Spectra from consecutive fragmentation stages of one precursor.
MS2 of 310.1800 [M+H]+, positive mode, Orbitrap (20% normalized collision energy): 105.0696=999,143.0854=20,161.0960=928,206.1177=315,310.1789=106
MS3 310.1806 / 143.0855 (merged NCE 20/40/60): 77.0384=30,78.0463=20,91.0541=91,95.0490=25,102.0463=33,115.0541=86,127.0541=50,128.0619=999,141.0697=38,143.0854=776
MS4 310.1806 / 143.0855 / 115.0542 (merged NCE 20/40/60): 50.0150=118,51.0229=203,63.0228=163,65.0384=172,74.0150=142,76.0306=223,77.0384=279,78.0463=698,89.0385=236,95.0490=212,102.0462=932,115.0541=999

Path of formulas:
C20H24NO2+, minus C9H13NO2 gives C11H11+, minus C2H4 gives C9H7+
Which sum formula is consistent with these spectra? C20H23NO2. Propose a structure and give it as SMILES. CC(NC(=O)C1(c2ccccc2)CCOCC1)c1ccccc1. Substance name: 4-phenyl-N-(1-phenylethyl)tetrahydro-2H-pyran-4-carboxamide.
